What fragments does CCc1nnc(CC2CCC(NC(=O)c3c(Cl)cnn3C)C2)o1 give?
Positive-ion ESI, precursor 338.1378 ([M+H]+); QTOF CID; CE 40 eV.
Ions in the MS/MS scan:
143.001:100[C5H4ClN2O+] 179.119:54[C10H15N2O+] 113.071:50[C5H9N2O+] 160.028:8[C5H7ClN3O+] 117.022:4[C4H6ClN2+]
